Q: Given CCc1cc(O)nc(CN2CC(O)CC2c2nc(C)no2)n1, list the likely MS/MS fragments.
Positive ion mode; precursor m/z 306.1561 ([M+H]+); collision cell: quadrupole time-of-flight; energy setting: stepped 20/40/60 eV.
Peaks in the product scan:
# Major, >30%
204.1139 / 222.1246
# Moderate, 5-30%
80.0497 / 98.0603 / 125.0713 / 138.0789 / 194.1294 / 306.1566
# Minor, <5%
107.0606 / 187.0872
CCS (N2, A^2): 168.8
